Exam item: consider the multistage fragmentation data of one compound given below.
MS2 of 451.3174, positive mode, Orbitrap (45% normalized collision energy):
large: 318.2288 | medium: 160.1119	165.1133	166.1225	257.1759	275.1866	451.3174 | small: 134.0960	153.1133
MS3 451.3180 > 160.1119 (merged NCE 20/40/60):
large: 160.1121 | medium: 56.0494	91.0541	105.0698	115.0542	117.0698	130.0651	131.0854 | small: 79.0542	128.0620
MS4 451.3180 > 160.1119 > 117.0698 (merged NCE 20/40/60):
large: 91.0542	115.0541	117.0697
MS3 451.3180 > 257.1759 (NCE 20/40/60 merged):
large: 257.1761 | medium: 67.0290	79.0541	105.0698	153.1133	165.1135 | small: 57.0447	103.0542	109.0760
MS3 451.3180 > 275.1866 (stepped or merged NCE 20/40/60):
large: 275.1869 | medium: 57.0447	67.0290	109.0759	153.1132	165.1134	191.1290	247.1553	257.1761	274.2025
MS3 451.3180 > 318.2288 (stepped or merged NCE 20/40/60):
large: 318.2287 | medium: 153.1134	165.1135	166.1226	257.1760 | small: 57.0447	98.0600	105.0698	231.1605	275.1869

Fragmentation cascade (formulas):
C26H39N6O+ -(C15H25N5O)-> C11H14N+ -(C2H5N)-> C9H9+
C26H39N6O+ -(C11H18N2O)-> C15H21N4+
C26H39N6O+ -(C11H16N2)-> C15H23N4O+
C26H39N6O+ -(C9H11N)-> C17H28N5O+
{"adduct": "[M+H]+", "formula": "C26H38N6O", "smiles": "CCCNc1cc(N2CCC(CCC(=O)NCCN3CCc4ccccc4C3)CC2)ncn1", "name": "3-{1-[6-(PROPYLAMINO)PYRIMIDIN-4-YL]PIPERIDIN-4-YL}-N-[2-(1,2,3,4-TETRAHYDROISOQUINOLIN-2-YL)ETHYL]PROPANAMIDE"}
